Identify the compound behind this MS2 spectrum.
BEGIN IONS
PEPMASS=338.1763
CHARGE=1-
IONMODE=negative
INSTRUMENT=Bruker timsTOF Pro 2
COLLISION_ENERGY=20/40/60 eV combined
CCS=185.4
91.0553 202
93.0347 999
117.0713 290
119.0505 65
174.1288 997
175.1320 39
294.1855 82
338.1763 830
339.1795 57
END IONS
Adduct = [M-H]-
Formula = C21H25NO3
Smiles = O=C(O)c1ccccc1OCCN1CCC(Cc2ccccc2)CC1
